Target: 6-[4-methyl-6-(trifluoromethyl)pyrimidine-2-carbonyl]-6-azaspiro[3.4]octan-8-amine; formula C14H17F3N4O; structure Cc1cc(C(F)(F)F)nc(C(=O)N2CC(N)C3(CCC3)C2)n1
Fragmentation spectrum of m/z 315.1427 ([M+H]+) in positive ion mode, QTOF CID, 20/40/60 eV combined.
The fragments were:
ABUNDANT (30-100%): 161.0329 [C6H4F3N2+]	298.1173 [C14H15F3N3O+]	315.1432 [C14H18F3N4O+]. LESS ABUNDANT (5-30%): 81.0711 [C6H9+]	110.0974 [C7H12N+]	141.0268	189.0273 [C7H4F3N2O+]	206.0543 [C7H7F3N3O+].
CCS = 168.7
